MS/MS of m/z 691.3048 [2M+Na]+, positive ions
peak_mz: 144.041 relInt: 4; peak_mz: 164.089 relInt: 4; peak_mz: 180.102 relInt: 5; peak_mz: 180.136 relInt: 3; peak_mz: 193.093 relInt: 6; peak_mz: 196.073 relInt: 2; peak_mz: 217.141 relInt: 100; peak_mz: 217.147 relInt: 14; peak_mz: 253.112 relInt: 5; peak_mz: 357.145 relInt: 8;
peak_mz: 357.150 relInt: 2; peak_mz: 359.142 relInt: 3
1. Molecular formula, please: C15H22N6OS
2. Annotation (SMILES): C(NC(=O)N1CCN(CC)C(c2nccn2C)C1)c1cscn1
3. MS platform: Bruker timsTOF Pro 2
4. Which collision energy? 60 eV
